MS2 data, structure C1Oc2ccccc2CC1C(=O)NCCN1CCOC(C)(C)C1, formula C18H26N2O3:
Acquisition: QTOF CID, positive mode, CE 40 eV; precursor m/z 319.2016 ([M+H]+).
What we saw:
98.0605	88 C5H8NO+
105.0704	3 C8H9+
107.0496	9 C7H7O+
116.1075	7 C6H14NO+
133.0652	12 C9H9O+
160.0759	14 C10H10NO+
204.1023	100 C12H14NO2+
